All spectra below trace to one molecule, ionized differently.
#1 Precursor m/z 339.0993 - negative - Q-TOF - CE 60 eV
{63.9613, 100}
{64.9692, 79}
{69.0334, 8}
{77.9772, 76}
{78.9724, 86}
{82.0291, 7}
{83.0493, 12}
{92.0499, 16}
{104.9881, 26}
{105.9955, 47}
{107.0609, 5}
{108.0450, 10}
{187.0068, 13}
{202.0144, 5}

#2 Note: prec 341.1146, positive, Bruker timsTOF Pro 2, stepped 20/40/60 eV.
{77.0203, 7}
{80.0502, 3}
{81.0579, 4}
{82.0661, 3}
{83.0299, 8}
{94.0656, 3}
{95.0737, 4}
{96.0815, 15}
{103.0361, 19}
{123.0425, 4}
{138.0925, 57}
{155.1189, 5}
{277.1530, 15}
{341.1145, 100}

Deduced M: 340.1066 from 339.0993 as [M-H]-, 340.1073 from 341.1146 as [M+H]+.
formula: C13H19F3N2O3S
fragments: from the [M+H]+ precursor, 155.1189 C8H15N2O+, 103.0361 C5H5F2+, 96.0815 C6H10N+, 95.0737 C6H9N+, 77.0203 C3H3F2+
smiles: Cc1noc(C)c1CC(C)NS(=O)(=O)CC1(C(F)(F)F)CC1
name: N-[1-(3,5-dimethyl-1,2-oxazol-4-yl)propan-2-yl]-1-[1-(trifluoromethyl)cyclopropyl]methanesulfonamide
